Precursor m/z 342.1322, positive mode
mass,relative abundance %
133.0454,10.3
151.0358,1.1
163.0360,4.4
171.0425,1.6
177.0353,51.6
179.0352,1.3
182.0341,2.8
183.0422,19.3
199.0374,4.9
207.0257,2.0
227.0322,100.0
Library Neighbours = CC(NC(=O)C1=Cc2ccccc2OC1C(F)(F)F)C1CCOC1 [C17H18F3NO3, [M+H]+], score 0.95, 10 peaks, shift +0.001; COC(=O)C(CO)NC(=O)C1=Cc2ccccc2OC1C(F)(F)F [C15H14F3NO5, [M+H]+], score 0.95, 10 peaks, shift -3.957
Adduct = [M+H]+
Neutral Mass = 341.1239
Candidate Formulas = C9H20ClF4N5O2 (+2.2 ppm), C17H18F3NO3 (+3.1 ppm), C12H19N7O3S (-6.1 ppm); 59 CHNOPSFCl formulas within 10 ppm
Formula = C17H18F3NO3
Groups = amide, benzene ring, trifluoromethyl
Smiles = O=C(NCC1CCCOC1)C1=Cc2ccccc2OC1C(F)(F)F
Instrument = Bruker timsTOF Pro 2
Collision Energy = 40 eV
Ccs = 173.1
